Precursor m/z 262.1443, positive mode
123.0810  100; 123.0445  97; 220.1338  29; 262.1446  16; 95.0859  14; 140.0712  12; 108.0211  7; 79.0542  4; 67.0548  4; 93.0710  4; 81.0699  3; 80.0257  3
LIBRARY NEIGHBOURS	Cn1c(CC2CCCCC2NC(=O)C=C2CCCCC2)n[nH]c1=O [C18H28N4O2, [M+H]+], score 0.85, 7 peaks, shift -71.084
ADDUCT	[M+H-NH3]+
NEUTRAL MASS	278.1630
FORMULA	C15H22N2O3
GROUPS	amide; furan
SMILES	CCc1occc1C(=O)NC1(CC(N)=O)CCCCC1
INSTRUMENT	Bruker timsTOF Pro 2
COLLISION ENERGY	stepped 20/40/60 eV
CCS	164.8
